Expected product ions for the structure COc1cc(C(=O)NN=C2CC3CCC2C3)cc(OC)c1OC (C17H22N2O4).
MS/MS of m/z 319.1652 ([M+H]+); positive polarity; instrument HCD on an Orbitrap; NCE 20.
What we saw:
108.081 : 2 = C7H10N+
151.086 : 6 = C8H11N2O+
154.062 : 2 = C8H10O3+
169.086 : 7 = C9H13O3+
194.081 : 13 = C10H12NO3+
195.065 : 24 = C10H11O4+
212.092 : 3 = C10H14NO4+
319.165 : 100 = C17H23N2O4+
